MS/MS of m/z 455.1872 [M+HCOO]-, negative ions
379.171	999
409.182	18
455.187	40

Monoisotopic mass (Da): 410.1905. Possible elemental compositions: C19H35ClO5S (-0.9 ppm), C16H21F3N10 (-3.1 ppm), C22H28F2O5 (-3.6 ppm), C14H28F5N4O2P (+4.9 ppm); 60 CHNOPSFCl formulas within 5 ppm. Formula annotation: C22H28F2O5. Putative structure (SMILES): O=C1C=CC2(C)C(=C1)C(F)CC1C3CC(C)C(O)(C(=O)CO)C3(C)CC(O)C12F. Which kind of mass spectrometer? Orbitrap ID-X. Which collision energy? NCE 20.
